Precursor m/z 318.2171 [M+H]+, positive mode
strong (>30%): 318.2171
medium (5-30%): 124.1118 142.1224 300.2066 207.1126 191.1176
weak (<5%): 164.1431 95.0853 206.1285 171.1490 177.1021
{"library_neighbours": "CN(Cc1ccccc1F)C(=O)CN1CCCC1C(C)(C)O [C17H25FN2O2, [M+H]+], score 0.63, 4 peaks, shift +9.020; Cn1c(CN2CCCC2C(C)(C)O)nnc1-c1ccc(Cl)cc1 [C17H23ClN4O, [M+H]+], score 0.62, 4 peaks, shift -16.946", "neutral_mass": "317.2103", "candidate_formulas": "C8H25F2N9O2 (-0.3 ppm), C13H28ClN7 (+1.1 ppm), C18H27N3O2 (-1.6 ppm), C11H27N9S (-3.7 ppm); 6 CHNOPSFCl formulas within 5 ppm", "formula": "C18H27N3O2", "fragments": "300.2066 C18H26N3O+, 191.1176 C11H15N2O+, 142.1224 C8H16NO+, 124.1118 C8H14N+", "groups": "alcohol; tertiary amine", "smiles": "O=c1ccc(C2CC2)nn1CC1CN(CC2(O)CCCCC2)C1", "name": "6-cyclopropyl-2-({1-[(1-hydroxycyclohexyl)methyl]azetidin-3-yl}methyl)-2,3-dihydropyridazin-3-one", "instrument": "Orbitrap ID-X", "collision_energy": "NCE 20"}
